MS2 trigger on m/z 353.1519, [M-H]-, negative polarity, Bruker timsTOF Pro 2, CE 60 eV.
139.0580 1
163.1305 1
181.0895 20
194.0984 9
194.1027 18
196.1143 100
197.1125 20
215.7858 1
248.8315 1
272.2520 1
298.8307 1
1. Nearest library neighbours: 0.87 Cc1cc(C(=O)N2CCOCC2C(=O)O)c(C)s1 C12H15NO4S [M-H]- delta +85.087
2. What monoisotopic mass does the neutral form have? 354.1580
3. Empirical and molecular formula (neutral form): C20H22N2O4
4. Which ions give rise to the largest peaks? 196.1143 C14H14N-; 194.0984 C14H12N-; 181.0895 C13H11N-
5. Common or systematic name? 4-(2-cyclopropyl-6,8-dimethylquinoline-4-carbonyl)morpholine-2-carboxylic acid
6. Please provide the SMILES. Cc1cc(C)c2nc(C3CC3)cc(C(=O)N3CCOC(C(=O)O)C3)c2c1
